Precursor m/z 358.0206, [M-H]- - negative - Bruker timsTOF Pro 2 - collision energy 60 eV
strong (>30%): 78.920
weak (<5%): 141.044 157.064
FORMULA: C16H14BrN3O2
FRAGMENTS: 78.920 Br-
DIAGNOSTIC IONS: 78.920 = bromide
GROUPS: amide, benzene ring, furan, imidazole, aryl bromide
SMILES: CCn1ccnc1-c1cccc(NC(=O)c2ccc(Br)o2)c1
